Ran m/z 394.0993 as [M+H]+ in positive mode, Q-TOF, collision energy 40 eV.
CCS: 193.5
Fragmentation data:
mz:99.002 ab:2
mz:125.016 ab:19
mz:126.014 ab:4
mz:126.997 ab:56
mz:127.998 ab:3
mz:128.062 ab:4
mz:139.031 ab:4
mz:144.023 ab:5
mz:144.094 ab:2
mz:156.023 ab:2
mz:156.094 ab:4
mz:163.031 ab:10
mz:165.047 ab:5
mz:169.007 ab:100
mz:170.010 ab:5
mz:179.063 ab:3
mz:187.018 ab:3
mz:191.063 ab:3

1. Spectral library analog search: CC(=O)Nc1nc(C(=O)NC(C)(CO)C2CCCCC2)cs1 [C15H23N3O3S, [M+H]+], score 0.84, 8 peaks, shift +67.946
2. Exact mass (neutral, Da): 393.0914
3. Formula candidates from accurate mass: C13H23ClF3N3OS2 (-0.7 ppm), C18H20ClN3O3S (+1.6 ppm), C19H12F5N3O (+5.0 ppm), C20H8FN9 (+8.5 ppm); 168 CHNOPSFCl formulas within 10 ppm
4. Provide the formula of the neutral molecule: C18H20ClN3O3S
5. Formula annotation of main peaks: 169.007 C6H5N2O2S+; 126.997 C4H3N2OS+; 125.016 C5H5N2S+
6. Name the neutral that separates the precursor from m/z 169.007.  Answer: C12H16ClNO
7. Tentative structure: CC(=O)Nc1nc(C(=O)NCC2(c3cccc(Cl)c3)CCOCC2)cs1
8. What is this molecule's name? N-{[4-(3-chlorophenyl)oxan-4-yl]methyl}-2-acetamido-1,3-thiazole-4-carboxamide
